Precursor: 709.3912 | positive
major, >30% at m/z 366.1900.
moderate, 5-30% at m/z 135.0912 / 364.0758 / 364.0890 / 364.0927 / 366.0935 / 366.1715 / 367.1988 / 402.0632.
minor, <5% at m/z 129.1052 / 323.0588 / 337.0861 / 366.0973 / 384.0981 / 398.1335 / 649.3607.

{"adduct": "[2M+Na]+", "formula": "C18H25N5O2", "fragments": "366.1900 C18H25N5NaO2+, 135.0912 C8H11N2+", "smiles": "N#Cc1cccnc1NCC1CCN(CCC(=O)N2CCOCC2)C1", "instrument": "Bruker timsTOF Pro 2", "collision_energy": "60 eV"}
